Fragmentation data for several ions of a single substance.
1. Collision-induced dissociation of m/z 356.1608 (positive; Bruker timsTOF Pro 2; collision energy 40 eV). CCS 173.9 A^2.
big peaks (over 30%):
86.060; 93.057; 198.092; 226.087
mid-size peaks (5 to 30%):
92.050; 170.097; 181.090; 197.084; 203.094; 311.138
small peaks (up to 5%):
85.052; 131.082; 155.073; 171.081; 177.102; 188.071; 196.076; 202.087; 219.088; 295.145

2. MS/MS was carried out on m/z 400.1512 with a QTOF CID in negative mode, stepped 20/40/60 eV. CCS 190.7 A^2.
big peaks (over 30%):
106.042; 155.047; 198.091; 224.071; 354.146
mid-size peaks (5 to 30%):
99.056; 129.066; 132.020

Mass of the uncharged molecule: 355.1535 from 356.1608 as [M+H]+, 355.1530 from 400.1512 as [M+HCOO]-.
State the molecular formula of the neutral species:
C19H21N3O4
Exercise: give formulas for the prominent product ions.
from the [M+HCOO]- precursor, 354.146 C19H20N3O4-, 224.071 C14H10NO2-, 198.091 C13H12NO-, 155.047 C6H7N2O3-, 99.056 C4H7N2O-
Structure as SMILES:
NC(=O)C1COCCN1C(=O)Cc1cccc(OCc2cccnc2)c1
